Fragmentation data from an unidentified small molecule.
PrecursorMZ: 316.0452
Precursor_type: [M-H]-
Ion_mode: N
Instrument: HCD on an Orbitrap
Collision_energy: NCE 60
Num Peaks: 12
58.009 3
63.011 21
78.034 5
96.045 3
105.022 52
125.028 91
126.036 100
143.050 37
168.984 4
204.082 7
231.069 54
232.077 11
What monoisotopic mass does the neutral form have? 317.0522. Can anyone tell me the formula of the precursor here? C16H11FNO3S-. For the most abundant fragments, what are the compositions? 168.984 C6H3NO3S-; 126.036 C6H5FNO-; 105.022 C6H3NO-; 78.034 C5H4N-. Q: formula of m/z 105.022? C6H3NO-. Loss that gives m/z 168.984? C10H8F. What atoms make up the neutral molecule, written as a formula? C16H12FNO3S. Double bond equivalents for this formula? 11. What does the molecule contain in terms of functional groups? phenol; aniline nitrogen; sulfonamide; benzene ring; aryl fluoride. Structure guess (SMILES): O=S(=O)(Nc1cccc(O)c1F)c1cccc2ccccc12.
